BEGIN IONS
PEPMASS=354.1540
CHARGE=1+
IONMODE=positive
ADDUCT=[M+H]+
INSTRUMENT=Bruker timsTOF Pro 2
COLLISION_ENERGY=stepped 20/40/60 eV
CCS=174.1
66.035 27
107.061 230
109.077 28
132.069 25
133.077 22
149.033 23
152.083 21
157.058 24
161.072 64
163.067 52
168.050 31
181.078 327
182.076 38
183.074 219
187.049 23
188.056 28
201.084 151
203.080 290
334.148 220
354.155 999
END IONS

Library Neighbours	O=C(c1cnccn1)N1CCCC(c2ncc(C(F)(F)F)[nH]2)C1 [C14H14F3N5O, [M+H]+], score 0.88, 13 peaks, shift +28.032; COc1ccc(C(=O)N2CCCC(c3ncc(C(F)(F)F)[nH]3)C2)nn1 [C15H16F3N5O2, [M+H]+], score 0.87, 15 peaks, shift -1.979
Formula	C16H18F3N5O
Fragments	334.148 C16H18F2N5O+; 203.080 C9H10F3N2+; 161.072 C9H9N2O+
Rdbe	9
Smiles	Cc1cc(C(=O)N2CCCC(c3ncc(C(F)(F)F)[nH]3)C2)nc(C)n1
